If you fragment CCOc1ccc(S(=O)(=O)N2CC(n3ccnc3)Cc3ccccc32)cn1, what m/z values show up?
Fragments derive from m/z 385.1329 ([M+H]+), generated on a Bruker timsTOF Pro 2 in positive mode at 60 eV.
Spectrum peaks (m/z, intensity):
Mz 130.0658 Int 999 C9H8N+; Mz 169.0766 Int 222 C11H9N2+; Mz 77.0395 Int 86 C6H5+; Mz 103.0550 Int 55 C8H7+; Mz 107.0374 Int 50; Mz 141.9963 Int 43 C5H4NO2S+; Mz 128.0501 Int 28 C9H6N+; Mz 184.0875 Int 21 C11H10N3+
CCS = 189.5
